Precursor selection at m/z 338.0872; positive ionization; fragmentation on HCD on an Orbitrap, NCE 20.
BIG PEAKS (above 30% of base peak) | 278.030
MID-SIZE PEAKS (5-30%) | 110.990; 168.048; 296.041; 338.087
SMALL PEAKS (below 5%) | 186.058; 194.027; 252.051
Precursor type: [M+H]+
Neutral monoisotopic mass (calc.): 337.0806
Suggest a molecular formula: C16H19NO3S2
Which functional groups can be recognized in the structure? ester; amide; thiophene
Annotation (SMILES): CCc1c(C)sc(NC(=O)c2cccs2)c1C(=O)OC(C)C
